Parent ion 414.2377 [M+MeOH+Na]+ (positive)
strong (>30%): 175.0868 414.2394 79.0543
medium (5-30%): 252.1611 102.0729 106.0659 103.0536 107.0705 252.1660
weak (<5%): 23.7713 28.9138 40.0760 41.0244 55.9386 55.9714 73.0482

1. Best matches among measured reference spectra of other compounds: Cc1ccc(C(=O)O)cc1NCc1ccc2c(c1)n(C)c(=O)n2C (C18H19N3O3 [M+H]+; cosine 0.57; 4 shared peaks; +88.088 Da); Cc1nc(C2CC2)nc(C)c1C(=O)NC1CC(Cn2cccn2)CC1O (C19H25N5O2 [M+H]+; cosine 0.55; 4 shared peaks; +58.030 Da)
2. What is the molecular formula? C20H29N3O3
3. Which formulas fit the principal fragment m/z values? 175.0868 C10H11N2O+; 106.0659 C7H8N+; 103.0536 C8H7+; 79.0543 C6H7+
4. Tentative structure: C1(N2CCOCC2C(=O)NCCc2cccc(C(=O)NC)c2)CCCC1
5. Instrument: Bruker timsTOF Pro 2
6. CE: 20/40/60 eV combined
7. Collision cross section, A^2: 192.2
